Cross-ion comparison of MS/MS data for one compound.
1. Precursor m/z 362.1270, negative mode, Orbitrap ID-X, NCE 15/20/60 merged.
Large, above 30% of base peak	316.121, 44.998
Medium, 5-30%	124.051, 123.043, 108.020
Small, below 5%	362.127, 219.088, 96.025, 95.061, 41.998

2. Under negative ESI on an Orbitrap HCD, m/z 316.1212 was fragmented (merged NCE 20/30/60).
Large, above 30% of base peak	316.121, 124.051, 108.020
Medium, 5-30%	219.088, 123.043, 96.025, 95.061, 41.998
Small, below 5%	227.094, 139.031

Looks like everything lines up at 317.1288 from 362.1270 as [M+HCOO]-, 317.1285 from 316.1212 as [M-H]- neutral.
formula: C15H16FN5O2
fragments: from the [M+HCOO]- precursor, 316.121 C15H15FN5O2-; 124.051 C5H6N3O-; 123.043 C5H5N3O-; 108.020 C4H2N3O-
name: N-{1-[1-(3-fluoropyridine-4-carbonyl)pyrrolidin-3-yl]-1H-pyrazol-4-yl}acetamide
smiles: CC(=O)Nc1cnn(C2CCN(C(=O)c3ccncc3F)C2)c1
